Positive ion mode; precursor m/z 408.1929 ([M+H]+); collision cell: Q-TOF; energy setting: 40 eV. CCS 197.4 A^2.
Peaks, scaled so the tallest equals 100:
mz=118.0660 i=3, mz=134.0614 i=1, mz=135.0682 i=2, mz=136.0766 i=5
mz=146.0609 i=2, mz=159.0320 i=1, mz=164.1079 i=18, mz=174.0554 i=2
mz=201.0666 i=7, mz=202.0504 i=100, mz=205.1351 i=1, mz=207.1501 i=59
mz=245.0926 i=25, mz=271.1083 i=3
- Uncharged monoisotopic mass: 407.1845
- What's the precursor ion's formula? C23H26N3O4+
- Peak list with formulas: 245.0926 C13H13N2O3+, 207.1501 C12H19N2O+, 202.0504 C11H8NO3+
- Calculated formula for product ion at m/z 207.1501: C12H19N2O+
- Neutral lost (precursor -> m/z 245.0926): C10H13NO
- Neutral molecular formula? C23H25N3O4
- Double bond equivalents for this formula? 13
- Functional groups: amide; methoxy; aniline nitrogen; benzene ring; pyridine; piperazine
- SMILES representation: CCOc1ccccc1N1CCN(C(=O)c2cnc3cc(OC)ccc3c2O)CC1
